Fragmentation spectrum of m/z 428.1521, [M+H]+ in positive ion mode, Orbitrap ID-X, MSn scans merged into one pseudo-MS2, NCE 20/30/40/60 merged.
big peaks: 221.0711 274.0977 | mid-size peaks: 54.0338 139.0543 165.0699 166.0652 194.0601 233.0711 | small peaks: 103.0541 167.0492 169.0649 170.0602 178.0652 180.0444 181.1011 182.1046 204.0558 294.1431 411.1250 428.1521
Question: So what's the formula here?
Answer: C24H18FN5O2
Question: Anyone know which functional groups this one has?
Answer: amide; nitrile; benzene ring; pyrazole; aryl fluoride
Question: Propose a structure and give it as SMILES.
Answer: N#CCCn1cc(C(=O)Nc2ccc(F)c(C(N)=O)c2)c(-c2cccc3ccccc23)n1
